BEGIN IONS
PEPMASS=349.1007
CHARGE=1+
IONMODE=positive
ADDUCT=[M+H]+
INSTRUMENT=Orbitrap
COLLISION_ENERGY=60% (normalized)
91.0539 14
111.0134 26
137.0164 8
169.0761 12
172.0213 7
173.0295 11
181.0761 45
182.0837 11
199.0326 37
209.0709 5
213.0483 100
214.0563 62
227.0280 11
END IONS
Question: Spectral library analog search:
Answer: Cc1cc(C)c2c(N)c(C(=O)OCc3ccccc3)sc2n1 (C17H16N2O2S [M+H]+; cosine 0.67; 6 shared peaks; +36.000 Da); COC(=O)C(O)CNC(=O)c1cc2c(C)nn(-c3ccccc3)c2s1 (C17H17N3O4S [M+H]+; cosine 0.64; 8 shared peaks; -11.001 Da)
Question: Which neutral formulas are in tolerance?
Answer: C20H16N2O2S (+0.5 ppm), C14H22Cl2N4S (-2.3 ppm), C17H14F2N2O4 (+3.6 ppm); 57 CHNOPSFCl formulas within 5 ppm
Question: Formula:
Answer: C20H16N2O2S
Question: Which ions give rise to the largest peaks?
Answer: 214.0563 C12H10N2S+, 213.0483 C12H9N2S+, 199.0326 C11H7N2S+
Question: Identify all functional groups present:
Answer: ester; benzene ring; thiophene; pyrazole
Question: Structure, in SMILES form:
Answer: Cc1ccc(OC(=O)c2cc3c(C)nn(-c4ccccc4)c3s2)cc1
